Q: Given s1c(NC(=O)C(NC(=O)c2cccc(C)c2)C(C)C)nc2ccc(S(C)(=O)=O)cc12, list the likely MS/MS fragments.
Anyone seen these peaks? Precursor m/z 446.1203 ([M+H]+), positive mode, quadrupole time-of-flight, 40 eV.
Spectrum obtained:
major (30-100%)	119.050
moderate (5-30%)	91.054	190.123	229.011
minor (0-5%)	231.007
Ion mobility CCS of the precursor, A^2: 217.8
